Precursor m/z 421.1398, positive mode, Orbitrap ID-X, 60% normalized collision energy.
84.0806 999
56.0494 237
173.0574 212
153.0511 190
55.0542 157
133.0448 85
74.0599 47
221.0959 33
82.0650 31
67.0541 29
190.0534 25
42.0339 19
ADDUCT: [M+H]+
NEUTRAL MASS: 420.1331
FORMULA: C18H23F3N2O4S
PRECURSOR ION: C18H24F3N2O4S+
FRAGMENTS: 173.0574 C9H8F3+, 153.0511 C9H7F2+, 84.0806 C5H10N+, 56.0494 C3H6N+, 55.0542 C4H7+
DIAGNOSTIC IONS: 84.0806 = tetrahydropyridinium (piperidine type)
SMILES: CNC(=O)CS(=O)(=O)C1CCN(C(=O)CCc2ccc(C(F)(F)F)cc2)CC1
